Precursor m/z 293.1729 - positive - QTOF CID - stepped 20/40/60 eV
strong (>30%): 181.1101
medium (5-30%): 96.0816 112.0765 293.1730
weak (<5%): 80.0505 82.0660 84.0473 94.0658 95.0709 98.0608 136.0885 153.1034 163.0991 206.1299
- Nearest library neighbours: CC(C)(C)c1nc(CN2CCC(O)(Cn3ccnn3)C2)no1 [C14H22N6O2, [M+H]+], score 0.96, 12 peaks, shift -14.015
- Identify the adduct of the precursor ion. [M+H]+
- Identify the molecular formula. C13H20N6O2
- Double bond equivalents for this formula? 7
- Elucidated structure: C(CC)c1nc(CN2CCC(O)(Cn3ccnn3)C2)no1
